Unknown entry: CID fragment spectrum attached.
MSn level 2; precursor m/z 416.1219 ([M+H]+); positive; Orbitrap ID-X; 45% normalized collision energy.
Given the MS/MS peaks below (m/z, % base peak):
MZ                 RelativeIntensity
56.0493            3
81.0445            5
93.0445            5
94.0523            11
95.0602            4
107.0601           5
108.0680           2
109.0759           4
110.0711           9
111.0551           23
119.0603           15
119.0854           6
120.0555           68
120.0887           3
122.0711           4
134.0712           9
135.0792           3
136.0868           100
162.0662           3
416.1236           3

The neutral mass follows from [M+H]+ as 416.1219 - 1.0073 = 415.1146 Da.
Of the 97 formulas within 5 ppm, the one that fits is C21H16F3N3O3 (+0.6 ppm, RDBE 14).
How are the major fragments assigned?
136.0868 C7H10N3+, loss of C14H7F3O3
120.0555 C6H6N3+, loss of C15H11F3O3
119.0603 C7H7N2+, loss of C14H10F3NO3
110.0711 C5H8N3+, loss of C16H9F3O3
94.0523 C5H6N2+, loss of C16H11F3NO3
What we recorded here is Eleclazine, with formula C21H16F3N3O3 and SMILES O1CCN(Cc2ncccn2)C(=O)c2cc(-c3ccc(OC(F)(F)F)cc3)ccc21.
Assign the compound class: Organoheterocyclic compounds > Benzoxazepines
